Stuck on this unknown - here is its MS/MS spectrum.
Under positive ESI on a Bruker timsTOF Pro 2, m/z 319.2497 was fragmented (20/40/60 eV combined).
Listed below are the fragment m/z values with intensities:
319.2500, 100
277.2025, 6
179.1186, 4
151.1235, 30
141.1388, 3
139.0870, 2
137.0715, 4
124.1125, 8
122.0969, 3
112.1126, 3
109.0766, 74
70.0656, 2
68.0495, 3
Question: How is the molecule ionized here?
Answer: [M+H]+
Question: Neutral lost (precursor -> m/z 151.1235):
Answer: C9H16N2O
Question: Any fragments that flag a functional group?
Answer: 70.0656 = pyrrolinium (proline/pyrrolidine immonium)
Question: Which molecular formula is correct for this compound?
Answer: C18H30N4O
Question: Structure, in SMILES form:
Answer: Cc1nn(C(C)C)c(C)c1CC(=O)NCC1CCN(C2CC2)C1
